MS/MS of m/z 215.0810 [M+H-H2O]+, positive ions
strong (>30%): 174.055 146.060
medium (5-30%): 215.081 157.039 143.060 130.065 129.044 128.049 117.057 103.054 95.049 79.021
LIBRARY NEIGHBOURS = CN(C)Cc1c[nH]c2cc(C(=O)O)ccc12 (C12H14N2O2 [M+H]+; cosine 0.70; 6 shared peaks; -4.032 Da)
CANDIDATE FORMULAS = C8H16F3O2P (+1.2 ppm), C10H14F2N2S (-1.2 ppm), C12H12N2O3 (-2.2 ppm); 7 CHNOPSFCl formulas within 5 ppm
FORMULA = C12H12N2O3
SMILES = c1(C(=O)O)ccn(-c2cc(C)ccc2OC)n1
INSTRUMENT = Orbitrap ID-X
COLLISION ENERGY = merged NCE 20/45/60
